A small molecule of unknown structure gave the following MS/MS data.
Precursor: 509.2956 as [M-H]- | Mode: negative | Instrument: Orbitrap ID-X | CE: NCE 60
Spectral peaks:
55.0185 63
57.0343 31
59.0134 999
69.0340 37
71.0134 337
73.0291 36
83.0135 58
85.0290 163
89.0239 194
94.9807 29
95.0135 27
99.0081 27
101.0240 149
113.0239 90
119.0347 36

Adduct [M-H]- -> M = 509.2956 + 1.0073 = 510.3029 Da
My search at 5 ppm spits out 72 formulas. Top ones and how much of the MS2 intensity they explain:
C25H47FO7S +0.4 ppm, 100%
C21H46N6O4S2 +1.3 ppm, 100%
C24H46O11 -2.2 ppm, 98%
C28H46O6S +2.7 ppm, 100%
C19H43N8O6P -2.8 ppm, 100%
Tied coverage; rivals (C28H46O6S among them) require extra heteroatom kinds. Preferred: C24H46O11, -2.2 ppm, RDBE 2.
Consistent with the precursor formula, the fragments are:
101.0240 C4H5O3-, loss of C20H40O8
89.0239 C3H5O3-, loss of C21H40O8
85.0290 C4H5O2-, loss of C20H40O9
71.0134 C3H3O2-, loss of C21H42O9
59.0134 C2H3O2-, loss of C22H42O9; acetate or sugar cross-ring ion
It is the C24H46O11 compound drawn as CCCCCCCCCCCCOC1OC(CO)C(OC2OC(CO)C(O)C(O)C2O)C(O)C1O.
